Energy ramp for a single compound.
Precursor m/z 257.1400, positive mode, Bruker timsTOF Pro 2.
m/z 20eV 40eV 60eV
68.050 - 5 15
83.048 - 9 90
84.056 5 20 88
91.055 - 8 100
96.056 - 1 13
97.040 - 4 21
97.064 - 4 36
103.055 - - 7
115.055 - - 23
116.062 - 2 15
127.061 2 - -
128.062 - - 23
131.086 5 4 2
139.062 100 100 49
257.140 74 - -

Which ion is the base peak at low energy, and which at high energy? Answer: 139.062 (C5H7N4O+) and 91.055 (C7H7+), respectively.
- By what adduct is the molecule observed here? [M+H]+
- Give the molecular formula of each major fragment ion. 139.062 C5H7N4O+; 128.062 C10H8+; 116.062 C9H8+; 115.055 C9H7+; 91.055 C7H7+; 84.056 C3H6N3+; 83.048 C5H7O+; 68.050 C4H6N+
- Elemental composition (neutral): C14H16N4O
- Can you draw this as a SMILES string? Cn1nncc1C(=O)N1CCC1Cc1ccccc1
